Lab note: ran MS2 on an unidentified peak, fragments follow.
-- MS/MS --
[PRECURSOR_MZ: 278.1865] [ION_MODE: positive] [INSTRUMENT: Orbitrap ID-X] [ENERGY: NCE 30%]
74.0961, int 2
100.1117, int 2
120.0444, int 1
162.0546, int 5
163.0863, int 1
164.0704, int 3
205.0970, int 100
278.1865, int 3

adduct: [M+H]+
neutral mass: 277.1790
precursor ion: C15H24N3O2+
fragments: 205.0970 C11H13N2O2+, 164.0704 C9H10NO2+, 162.0546 C9H8NO2+
neutral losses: C4H11N (diethylamine) to 205.0970
formula: C15H23N3O2
rdbe: 6
class: Benzoic acids and derivatives
groups: amide, tertiary amine, benzene ring
smiles: CCN(CC)CCNC(=O)c1ccc(NC(C)=O)cc1
name: N-Acetylprocainamide
